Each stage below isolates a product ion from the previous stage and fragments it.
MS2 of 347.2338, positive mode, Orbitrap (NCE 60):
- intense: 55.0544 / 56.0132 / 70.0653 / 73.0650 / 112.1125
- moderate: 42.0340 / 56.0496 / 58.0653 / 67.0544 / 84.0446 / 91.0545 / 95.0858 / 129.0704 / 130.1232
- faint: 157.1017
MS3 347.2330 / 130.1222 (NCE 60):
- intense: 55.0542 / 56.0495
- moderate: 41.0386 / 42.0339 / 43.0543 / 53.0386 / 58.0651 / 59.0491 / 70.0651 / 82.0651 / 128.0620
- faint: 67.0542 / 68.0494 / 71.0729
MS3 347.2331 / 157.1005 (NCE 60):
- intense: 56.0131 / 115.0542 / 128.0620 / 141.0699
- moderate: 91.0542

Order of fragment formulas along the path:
C20H31N2O3+, minus C13H15NO2 gives C7H16NO+
C20H31N2O3+, minus C8H18N2O3 gives C12H13+
1. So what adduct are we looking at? [M+H]+
2. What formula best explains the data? C20H30N2O3
3. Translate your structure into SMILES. O1C(C)CN(C(=O)NCC2(c3ccccc3)CCOCC2)CC1(C)C
